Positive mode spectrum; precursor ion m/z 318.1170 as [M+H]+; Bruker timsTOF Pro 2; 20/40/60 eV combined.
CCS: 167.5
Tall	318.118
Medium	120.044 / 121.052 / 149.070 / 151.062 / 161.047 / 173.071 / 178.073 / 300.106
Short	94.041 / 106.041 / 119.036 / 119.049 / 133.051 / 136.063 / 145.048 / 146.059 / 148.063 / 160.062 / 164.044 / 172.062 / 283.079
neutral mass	317.1088
formula	C15H13F2N5O
neutral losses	H2O (water) to 300.106
groups	alcohol, benzene ring, pyrrolidine, imidazole, pyrimidine, aryl fluoride
name	5-(2,5-difluorophenyl)-1-(7H-purin-6-yl)pyrrolidin-3-ol
smiles	n1c[nH]c2c(N3CC(O)CC3c3cc(F)ccc3F)ncnc12
